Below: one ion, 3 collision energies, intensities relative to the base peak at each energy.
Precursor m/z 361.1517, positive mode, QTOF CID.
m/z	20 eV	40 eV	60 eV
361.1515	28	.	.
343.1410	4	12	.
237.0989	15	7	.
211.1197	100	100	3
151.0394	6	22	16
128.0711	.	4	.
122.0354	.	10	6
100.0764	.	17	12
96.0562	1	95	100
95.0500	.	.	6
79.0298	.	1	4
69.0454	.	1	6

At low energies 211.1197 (C9H15N4O2+) dominates the spectrum; 96.0562 (C4H6N3+) does so at high energies.
{"adduct": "[M+H]+", "fragments": "343.1410 C17H19N4O4+, 237.0989 C10H13N4O3+, 211.1197 C9H15N4O2+, 151.0394 C8H7O3+, 100.0764 C5H10NO+, 96.0562 C4H6N3+", "formula": "C17H20N4O5", "smiles": "COc1ccc(C(=O)Nc2ccn(CC(=O)N3CCOCC3)n2)c(O)c1", "name": "2-hydroxy-4-methoxy-N-{1-[2-(morpholin-4-yl)-2-oxoethyl]-1H-pyrazol-3-yl}benzamide"}
